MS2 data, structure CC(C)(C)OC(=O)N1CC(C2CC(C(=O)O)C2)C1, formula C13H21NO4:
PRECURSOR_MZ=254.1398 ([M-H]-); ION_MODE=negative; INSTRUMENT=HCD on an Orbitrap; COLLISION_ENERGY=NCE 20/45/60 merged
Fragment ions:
MZ  norm. int.  ion
41.9980  6  CNO-
57.0340  10  C3H5O-
71.0132  10  C3H3O2-
73.0653  6  C4H9O-
125.0601  21  C7H9O2-
136.0762  15  C8H10NO-
154.0866  91  C8H12NO2-
180.0662  5  C9H10NO3-
198.0766  10  C9H12NO4-
254.1397  100  C13H20NO4-
